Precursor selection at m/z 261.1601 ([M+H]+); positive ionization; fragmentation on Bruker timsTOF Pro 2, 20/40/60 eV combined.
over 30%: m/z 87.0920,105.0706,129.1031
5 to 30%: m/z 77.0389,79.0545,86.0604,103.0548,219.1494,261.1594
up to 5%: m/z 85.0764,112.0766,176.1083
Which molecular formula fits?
C15H20N2O2
Structural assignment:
CC(=O)N1CCN(C(=O)Cc2ccc(C)cc2)CC1
